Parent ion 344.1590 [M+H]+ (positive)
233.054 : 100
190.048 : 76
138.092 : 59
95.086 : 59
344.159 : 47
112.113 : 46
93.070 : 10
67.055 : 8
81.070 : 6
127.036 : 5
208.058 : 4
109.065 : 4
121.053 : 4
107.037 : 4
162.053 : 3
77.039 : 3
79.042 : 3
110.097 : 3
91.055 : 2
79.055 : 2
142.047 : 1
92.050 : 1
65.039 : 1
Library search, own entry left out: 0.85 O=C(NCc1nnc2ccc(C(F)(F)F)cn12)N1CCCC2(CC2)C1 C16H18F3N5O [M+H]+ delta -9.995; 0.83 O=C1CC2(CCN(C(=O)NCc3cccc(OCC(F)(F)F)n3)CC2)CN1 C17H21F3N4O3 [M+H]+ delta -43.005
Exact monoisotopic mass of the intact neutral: 343.1508
State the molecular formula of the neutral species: C16H20F3N3O2
Elemental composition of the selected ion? C16H21F3N3O2+
Annotated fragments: 233.054 C9H8F3N2O2+; 190.048 C8H7F3NO+; 138.092 C8H12NO+; 112.113 C7H14N+; 95.086 C7H11+; 93.070 C7H9+; 81.070 C6H9+; 67.055 C5H7+
Structure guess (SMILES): O=C(NCc1cccc(OCC(F)(F)F)n1)N1CCC2CCCC21
Instrument: Bruker timsTOF Pro 2
CE: stepped 20/40/60 eV
CCS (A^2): 175.2
